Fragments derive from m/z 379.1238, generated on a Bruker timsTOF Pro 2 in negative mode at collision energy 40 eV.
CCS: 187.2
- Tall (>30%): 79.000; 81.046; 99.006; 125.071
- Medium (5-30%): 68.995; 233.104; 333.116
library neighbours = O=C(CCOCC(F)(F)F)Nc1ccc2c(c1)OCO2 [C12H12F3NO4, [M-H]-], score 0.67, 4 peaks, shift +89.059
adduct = [M+HCOO]-
candidate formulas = C13H17F3N4O3 (+1.0 ppm), C10H22Cl2F2N6 (+1.5 ppm), C8H18ClF3N8O (+3.5 ppm), C11H14F4N8 (-6.5 ppm), C12H23N4O3PS (+8.2 ppm); 67 CHNOPSFCl formulas within 10 ppm
formula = C13H17F3N4O3
fragments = 125.071 C6H9N2O-, 99.006 C2H2F3O-, 81.046 C4H5N2-, 79.000 C2HF2O-, 68.995 CF3-
rdbe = 6
groups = amide; carbamate; piperidine; pyrazole; trifluoromethyl
smiles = O=C(NC1CCN(C(=O)OCC(F)(F)F)CC1)c1cnn(C)c1
